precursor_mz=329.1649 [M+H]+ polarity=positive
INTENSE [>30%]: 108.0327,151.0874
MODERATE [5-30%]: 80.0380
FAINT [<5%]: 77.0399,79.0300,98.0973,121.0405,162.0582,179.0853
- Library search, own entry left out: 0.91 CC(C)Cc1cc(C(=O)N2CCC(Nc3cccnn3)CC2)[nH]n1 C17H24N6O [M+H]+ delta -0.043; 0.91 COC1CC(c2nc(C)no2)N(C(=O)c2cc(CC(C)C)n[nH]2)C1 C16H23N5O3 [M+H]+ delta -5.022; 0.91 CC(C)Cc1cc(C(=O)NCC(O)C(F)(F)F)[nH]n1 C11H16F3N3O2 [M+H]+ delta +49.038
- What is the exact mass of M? 328.1569
- Which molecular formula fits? C14H24N4O3S
- Main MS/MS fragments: 151.0874 C8H11N2O+, 108.0327 C5H4N2O+, 80.0380 C4H4N2+
- Identify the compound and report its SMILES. CC(C)Cc1cc(C(=O)N2CCCC(CS(N)(=O)=O)C2)[nH]n1
- Instrument: Bruker timsTOF Pro 2
- Collision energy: 60 eV
- CCS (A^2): 175.3
